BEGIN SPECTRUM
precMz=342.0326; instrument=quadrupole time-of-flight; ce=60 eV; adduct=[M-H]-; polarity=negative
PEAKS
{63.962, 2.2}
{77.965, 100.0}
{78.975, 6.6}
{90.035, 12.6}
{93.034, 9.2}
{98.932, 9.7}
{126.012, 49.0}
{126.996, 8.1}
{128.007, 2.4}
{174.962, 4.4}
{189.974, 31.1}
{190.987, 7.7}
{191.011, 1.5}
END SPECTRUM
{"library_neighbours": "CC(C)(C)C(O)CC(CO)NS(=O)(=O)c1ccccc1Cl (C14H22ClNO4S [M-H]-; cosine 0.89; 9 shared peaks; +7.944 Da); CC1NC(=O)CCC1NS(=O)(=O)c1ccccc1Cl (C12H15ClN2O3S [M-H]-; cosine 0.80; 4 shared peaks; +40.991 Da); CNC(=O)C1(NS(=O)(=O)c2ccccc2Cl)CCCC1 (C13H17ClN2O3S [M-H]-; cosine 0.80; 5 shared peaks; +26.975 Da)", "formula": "C13H14ClN3O4S", "smiles": "Clc1ccccc1S(=O)(=O)NC(C(=O)O)c1cnn(C)c1C"}
